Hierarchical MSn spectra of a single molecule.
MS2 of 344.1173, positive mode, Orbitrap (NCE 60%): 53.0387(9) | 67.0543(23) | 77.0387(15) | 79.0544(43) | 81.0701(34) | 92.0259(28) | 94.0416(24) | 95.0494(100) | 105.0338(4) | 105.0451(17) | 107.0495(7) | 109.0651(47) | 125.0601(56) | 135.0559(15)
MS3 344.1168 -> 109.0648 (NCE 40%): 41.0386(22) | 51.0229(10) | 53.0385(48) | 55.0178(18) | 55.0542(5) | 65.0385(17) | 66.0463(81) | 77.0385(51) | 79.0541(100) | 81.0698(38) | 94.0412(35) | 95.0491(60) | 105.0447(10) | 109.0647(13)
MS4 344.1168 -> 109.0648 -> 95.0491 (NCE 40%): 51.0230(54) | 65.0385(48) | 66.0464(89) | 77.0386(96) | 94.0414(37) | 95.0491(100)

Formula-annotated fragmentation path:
C15H22NO6S+ -(C8H13NO5S)-> C7H9O+ -(CH2)-> C6H7O+
By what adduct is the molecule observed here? [M+H]+
Top-ranked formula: C15H21NO6S
SMILES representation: COc1ccc(OC)c(S(=O)(=O)NC2(CC(=O)O)CCCC2)c1
